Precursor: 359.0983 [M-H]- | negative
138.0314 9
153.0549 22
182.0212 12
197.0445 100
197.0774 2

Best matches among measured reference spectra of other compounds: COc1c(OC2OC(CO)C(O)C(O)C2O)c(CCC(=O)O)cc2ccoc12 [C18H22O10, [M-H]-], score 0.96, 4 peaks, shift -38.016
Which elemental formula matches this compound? C15H20O10
List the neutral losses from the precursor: C6H10O5 (an anhydrohexose) to 197.0445
Compound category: Phenylpropanoids and polyketides / Tannins
Compound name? Glucosyringic acid
Report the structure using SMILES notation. COc1cc(C(=O)O)cc(OC)c1OC1OC(CO)C(O)C(O)C1O
Instrument: Orbitrap ID-X
CE: NCE 30
